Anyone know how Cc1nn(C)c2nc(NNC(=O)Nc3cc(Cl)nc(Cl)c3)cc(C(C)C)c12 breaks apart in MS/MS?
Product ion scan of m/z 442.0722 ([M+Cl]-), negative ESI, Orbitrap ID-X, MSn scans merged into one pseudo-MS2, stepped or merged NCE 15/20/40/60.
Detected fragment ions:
41.9983	107	CNO-
89.0141	115	C5HN2-
159.0673	24	C8H7N4-
160.9675	342	C5H3Cl2N2-
218.1404	299	C11H16N5-
244.1195	555	C12H14N5O-
406.0937	999	C17H18Cl2N7O-
